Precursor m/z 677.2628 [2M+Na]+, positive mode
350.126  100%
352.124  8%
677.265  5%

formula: C13H21N5O3S
instrument: Bruker timsTOF Pro 2
collision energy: 20 eV
ccs: 263.7
